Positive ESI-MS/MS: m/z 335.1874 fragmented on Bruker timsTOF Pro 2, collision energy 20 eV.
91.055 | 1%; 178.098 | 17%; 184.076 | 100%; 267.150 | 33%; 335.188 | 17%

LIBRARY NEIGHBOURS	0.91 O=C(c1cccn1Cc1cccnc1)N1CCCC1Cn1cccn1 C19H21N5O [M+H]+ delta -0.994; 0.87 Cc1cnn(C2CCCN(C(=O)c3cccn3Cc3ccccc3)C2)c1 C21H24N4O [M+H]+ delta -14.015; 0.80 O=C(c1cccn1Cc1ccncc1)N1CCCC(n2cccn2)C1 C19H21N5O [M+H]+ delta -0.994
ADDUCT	[M+H]+
FORMULA	C20H22N4O
SMILES	O=C(c1cccn1Cc1ccccc1)N1CCCC1Cn1cccn1
